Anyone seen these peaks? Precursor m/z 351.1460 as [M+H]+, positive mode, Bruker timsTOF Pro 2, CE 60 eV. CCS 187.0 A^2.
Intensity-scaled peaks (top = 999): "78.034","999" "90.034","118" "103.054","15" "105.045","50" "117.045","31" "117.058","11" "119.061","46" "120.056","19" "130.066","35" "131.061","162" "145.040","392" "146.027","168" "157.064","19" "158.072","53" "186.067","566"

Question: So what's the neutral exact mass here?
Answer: 350.1379
Question: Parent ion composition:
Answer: C19H19N4O3+
Question: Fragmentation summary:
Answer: 186.067 C10H8N3O+, 158.072 C9H8N3+, 130.066 C9H8N+, 90.034 C6H4N+, 78.034 C5H4N+
Question: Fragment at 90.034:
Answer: C6H4N+
Question: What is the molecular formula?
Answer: C19H18N4O3
Question: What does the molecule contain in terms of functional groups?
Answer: ester; amide; benzene ring; pyridine; pyrazole
Question: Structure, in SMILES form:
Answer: CCOC(=O)c1ccccc1NC(=O)c1cnn(-c2ccccn2)c1C
